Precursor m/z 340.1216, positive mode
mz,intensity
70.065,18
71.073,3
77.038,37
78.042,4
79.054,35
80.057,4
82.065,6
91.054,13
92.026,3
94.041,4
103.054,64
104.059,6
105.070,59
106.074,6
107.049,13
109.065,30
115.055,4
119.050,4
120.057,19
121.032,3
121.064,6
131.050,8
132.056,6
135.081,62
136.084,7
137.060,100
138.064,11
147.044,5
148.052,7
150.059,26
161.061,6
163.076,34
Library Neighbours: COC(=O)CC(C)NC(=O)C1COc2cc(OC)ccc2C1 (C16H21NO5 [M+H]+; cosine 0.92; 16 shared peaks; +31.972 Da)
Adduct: [M+H]+
Neutral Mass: 339.1140
Formula: C16H21NO5S
Fragments: 137.060 C8H9O2+; 135.081 C9H11O+; 103.054 C8H7+
Diagnostic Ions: 91.054 = benzyl/tropylium, 77.038 = phenyl, 70.065 = pyrrolinium (proline/pyrrolidine immonium)
Smiles: COc1ccc2c(c1)OCC(C(=O)N1CCC(S(C)(=O)=O)C1)C2
Instrument: Bruker timsTOF Pro 2
Collision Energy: 60 eV
Ccs: 176.2
